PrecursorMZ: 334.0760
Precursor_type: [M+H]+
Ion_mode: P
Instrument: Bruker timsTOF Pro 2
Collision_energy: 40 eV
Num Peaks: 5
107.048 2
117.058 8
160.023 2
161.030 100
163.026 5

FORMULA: C17H11N5OS
NAME: 7-hydroxy-5-[(quinolin-4-ylsulfanyl)methyl]pyrazolo[1,5-a]pyrimidine-3-carbonitrile
SMILES: N#Cc1cnn2c(O)cc(CSc3ccnc4ccccc34)nc12
